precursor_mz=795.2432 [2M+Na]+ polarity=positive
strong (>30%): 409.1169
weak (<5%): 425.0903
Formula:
C23H18N2O4
Fragmentation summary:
409.1169 C23H18N2NaO4+
Which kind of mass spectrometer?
Bruker timsTOF Pro 2
CE:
20 eV
CCS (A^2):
272.6
